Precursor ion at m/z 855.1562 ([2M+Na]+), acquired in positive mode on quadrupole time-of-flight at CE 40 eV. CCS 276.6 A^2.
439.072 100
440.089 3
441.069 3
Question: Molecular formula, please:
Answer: C23H16N2O4S
Question: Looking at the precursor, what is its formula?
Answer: C46H32N4NaO8S2+
Question: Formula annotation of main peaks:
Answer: 439.072 C23H16N2NaO4S+
Question: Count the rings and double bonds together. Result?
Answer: 17
